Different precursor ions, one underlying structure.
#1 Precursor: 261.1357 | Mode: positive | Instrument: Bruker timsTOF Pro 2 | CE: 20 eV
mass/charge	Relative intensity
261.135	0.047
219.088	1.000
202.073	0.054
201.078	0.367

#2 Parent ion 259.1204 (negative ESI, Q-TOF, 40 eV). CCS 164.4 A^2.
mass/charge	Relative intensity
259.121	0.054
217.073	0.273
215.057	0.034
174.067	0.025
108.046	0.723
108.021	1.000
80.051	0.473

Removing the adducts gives 260.1284 from 261.1357 as [M+H]+; 260.1277 from 259.1204 as [M-H]-.
Question: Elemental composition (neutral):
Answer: C13H16N4O2
Question: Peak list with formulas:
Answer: from the [M+H]+ precursor, 219.088 C10H11N4O2+, 201.078 C10H9N4O+
Question: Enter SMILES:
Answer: N(C(=O)c1cc(C)nc(O)c1)c1ccnn1C(C)C
